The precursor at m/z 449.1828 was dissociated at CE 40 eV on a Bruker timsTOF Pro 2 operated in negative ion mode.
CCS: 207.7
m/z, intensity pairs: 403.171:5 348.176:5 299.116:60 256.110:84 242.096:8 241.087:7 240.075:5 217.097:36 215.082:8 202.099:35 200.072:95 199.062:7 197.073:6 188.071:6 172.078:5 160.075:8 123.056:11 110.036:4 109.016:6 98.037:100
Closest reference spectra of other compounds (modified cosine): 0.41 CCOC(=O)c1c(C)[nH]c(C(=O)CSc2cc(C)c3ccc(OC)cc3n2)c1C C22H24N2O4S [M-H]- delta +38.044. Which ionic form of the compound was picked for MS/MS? [M+HCOO]-. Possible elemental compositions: C23H24N4O3 (-0.6 ppm), C17H34F2O4S2 (-5.1 ppm), C17H26F2N4O5 (-6.3 ppm), C17H32Cl2F2N2O2 (+9.2 ppm); 120 CHNOPSFCl formulas within 10 ppm. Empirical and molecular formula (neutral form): C23H24N4O3. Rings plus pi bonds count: 14. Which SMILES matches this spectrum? O=C(Cc1noc(C2CC(=O)N(Cc3ccccc3)C2)n1)NCCc1ccccc1. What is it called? 2-[5-(1-benzyl-5-oxopyrrolidin-3-yl)-1,2,4-oxadiazol-3-yl]-N-(2-phenylethyl)acetamide.
